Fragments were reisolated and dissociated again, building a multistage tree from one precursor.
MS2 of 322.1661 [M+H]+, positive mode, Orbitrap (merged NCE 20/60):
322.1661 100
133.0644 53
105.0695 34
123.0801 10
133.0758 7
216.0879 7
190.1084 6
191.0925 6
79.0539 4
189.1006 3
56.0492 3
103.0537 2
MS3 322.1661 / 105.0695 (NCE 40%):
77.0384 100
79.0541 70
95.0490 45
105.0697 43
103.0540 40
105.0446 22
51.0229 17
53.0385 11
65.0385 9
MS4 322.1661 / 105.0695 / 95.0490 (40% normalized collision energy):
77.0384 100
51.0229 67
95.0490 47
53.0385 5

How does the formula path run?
C18H20N5O+, minus C10H11N5O gives C8H9+
Question: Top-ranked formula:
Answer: C18H19N5O
Question: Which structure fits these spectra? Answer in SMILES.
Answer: c1(-n2nc(C)cc2C)ncc(NC(=O)c2cc(C)ccc2C)cn1
